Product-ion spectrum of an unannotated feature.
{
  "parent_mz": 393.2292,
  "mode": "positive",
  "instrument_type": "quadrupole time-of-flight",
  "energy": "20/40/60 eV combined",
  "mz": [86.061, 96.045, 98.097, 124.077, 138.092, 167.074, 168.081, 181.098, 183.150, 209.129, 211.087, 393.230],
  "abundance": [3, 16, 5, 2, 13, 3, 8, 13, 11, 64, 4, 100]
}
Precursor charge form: [M+H]+. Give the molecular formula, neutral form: C23H28N4O2. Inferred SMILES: O=C(NCc1cccc(-c2cccnc2)c1)N1CCCC(N2CCCC2=O)CC1.
